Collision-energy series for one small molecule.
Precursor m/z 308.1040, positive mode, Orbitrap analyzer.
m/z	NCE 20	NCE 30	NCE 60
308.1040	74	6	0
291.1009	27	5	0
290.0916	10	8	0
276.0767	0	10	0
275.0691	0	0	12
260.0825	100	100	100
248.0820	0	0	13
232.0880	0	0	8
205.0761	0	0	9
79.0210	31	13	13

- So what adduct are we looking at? [M+H]+
- Annotate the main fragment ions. 291.1009 C17H13N3O2+; 275.0691 C16H9N3O2+; 260.0825 C16H10N3O+; 248.0820 C15H10N3O+
- Molecular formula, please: C17H13N3O3
- Predicted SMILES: COc1ccc2[nH]c(O)c(-c3[nH]c4ccccc4c3N=O)c2c1
